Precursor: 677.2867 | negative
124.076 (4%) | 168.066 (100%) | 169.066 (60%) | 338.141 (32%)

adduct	[2M-H]-
formula	C20H21NO4
fragments	338.141 C20H20NO4-; 169.066 C12H9O-; 168.066 C8H10NO3-; 124.076 C7H10NO-
groups	carboxylic acid, amide, benzene ring, pyrrolidine
smiles	c1ccccc1-c1ccccc1OCCC(=O)N1CCC(C(=O)O)C1
instrument	Bruker timsTOF Pro 2
collision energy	40 eV
ccs	256.4
